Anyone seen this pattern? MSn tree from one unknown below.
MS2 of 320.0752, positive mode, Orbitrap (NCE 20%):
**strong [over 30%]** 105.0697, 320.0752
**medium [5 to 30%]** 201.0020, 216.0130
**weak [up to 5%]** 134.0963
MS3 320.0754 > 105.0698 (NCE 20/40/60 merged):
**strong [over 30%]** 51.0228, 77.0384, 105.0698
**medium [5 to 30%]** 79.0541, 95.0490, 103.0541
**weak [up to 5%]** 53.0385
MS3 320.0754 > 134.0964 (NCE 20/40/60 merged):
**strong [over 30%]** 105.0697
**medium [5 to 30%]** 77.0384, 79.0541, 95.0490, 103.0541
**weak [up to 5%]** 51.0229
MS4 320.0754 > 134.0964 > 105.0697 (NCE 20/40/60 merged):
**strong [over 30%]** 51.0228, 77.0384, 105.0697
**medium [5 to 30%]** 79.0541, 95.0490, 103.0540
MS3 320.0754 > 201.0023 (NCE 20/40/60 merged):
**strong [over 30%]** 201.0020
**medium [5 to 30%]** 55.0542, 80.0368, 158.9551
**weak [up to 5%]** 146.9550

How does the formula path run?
C15H19BrN3+ -(C7H10BrN3)-> C8H9+
C15H19BrN3+ -(C6H7BrN2)-> C9H12N+ -(CH3N)-> C8H9+
C15H19BrN3+ -(C8H9N)-> C7H10BrN2+
ADDUCT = [M+H]+
FORMULA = C15H18BrN3
SMILES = c1ccccc1C(C)N1CC(Cn2cc(Br)cn2)C1
